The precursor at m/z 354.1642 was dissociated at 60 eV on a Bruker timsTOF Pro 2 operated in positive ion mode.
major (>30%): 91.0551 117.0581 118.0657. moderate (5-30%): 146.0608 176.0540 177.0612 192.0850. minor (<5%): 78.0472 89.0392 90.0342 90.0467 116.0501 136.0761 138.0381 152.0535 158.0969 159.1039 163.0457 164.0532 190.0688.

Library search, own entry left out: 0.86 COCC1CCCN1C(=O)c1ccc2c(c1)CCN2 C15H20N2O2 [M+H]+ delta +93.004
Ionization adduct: [M+H]+
State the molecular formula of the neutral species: C20H23N3OS
Functional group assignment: amide, pyridine, piperidine, thiazole
So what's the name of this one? 3-(3-{4H,5H,6H-cyclopenta[d][1,3]thiazol-2-yl}piperidine-1-carbonyl)-5-cyclopropylpyridine
Molecular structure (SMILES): c12nc(C3CCCN(C(=O)c4cncc(C5CC5)c4)C3)sc1CCC2
